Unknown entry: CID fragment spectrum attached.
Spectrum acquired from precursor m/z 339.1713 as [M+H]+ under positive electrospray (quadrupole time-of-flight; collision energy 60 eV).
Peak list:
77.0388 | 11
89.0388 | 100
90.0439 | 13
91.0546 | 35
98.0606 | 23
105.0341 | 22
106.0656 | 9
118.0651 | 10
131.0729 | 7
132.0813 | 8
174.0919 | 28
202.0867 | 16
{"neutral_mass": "338.1630", "precursor_ion": "C20H23N2O3+", "fragments": "202.0867 C12H12NO2+; 174.0919 C11H12NO+; 118.0651 C8H8N+; 105.0341 C7H5O+; 98.0606 C5H8NO+; 91.0546 C7H7+; 89.0388 C7H5+; 77.0388 C6H5+", "formula": "C20H22N2O3", "smiles": "COc1ccc(C)cc1NC(=O)c1ccc(CN2CCCC2=O)cc1"}
